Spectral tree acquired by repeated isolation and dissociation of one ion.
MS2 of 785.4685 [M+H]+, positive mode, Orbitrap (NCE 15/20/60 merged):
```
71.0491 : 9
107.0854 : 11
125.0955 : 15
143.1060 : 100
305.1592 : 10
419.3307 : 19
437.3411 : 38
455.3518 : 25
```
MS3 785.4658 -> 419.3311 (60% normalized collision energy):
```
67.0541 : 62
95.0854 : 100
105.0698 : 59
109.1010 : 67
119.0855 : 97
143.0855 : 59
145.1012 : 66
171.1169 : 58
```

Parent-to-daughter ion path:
C41H69O14+ -(C11H26O13)-> C30H43O+
Question: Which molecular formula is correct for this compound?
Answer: C41H68O14
Question: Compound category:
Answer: Steroids and steroid derivatives
Question: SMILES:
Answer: CC(C)(OC1OC(CO)C(O)C(O)C1O)C1CCC(C)(C2C(O)CC3(C)C4CC(O)C5C(C)(C)C(OC6OCC(O)C(O)C6O)CCC56CC46CCC23C)O1
Question: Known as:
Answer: Isoastragaloside IV
